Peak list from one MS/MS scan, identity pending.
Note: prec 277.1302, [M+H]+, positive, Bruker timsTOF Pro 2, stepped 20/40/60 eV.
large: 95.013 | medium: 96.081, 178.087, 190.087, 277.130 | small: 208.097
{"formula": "C13H16N4O3", "smiles": "O=C(c1ccoc1)N1CCCC(O)(Cn2ccnn2)C1"}
